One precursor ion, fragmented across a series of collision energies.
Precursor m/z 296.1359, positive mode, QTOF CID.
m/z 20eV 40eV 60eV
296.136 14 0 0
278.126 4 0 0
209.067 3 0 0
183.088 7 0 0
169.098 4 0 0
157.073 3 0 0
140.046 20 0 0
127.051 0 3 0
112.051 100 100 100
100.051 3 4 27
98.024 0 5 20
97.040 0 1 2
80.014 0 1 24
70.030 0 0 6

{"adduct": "[M+H]+", "formula": "C12H17N5O4", "smiles": "CC(C)N1C(=O)CC(NC(=O)Cn2ncn(C)c2=O)C1=O"}
